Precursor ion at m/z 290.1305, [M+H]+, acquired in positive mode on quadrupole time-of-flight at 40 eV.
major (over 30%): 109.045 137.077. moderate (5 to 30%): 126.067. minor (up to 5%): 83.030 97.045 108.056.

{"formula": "C15H16FN3O2", "groups": "amide; benzene ring; pyrimidine; aryl fluoride", "smiles": "C(=O)(Nc1cc(C)[nH]c(=O)n1)C(C)(C)c1ccc(F)cc1"}
